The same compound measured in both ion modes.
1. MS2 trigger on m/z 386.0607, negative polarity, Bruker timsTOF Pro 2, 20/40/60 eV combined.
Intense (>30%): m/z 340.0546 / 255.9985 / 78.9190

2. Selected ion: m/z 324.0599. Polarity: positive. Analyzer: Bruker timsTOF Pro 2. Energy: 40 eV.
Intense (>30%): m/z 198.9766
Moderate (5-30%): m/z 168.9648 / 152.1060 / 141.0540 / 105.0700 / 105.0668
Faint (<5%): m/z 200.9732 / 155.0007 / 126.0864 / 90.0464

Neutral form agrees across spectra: 341.0625 from 386.0607 as [M+HCOO]-, 341.0632 from 324.0599 as [M+H-H2O]+.
1. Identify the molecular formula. C15H20BrNO3
2. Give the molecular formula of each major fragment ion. from the [M+HCOO]- precursor, 340.0546 C15H19BrNO3-, 255.9985 C10H11BrNO2-, 78.9190 Br-
3. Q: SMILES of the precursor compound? COc1cc(Br)cc(CNC(=O)CC2(O)CCCC2)c1
